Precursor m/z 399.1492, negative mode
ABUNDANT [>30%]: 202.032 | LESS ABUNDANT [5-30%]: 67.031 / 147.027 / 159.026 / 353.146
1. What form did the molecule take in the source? [M+HCOO]-
2. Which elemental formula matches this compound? C19H22N4OS
3. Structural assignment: C(=O)(NCCc1csc2ccccc12)N1CCC(n2ccnc2)CC1
4. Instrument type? Bruker timsTOF Pro 2
5. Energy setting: 40 eV
6. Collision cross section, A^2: 197.1
